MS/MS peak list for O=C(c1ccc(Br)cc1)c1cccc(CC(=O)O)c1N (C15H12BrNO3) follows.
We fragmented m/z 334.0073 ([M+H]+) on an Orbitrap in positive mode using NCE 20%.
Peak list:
<mzs>288.0022 315.9969 182.9441 334.0074 160.0393 178.0499 181.0108</mzs>
<intensities>1.00 0.49 0.32 0.16 0.10 0.04 0.02</intensities>
<assignment>"C14H11BrNO+" "C15H11BrNO2+" "C7H4BrO+" "C15H13BrNO3+" "C9H6NO2+" "C9H8NO3+" ""</assignment>
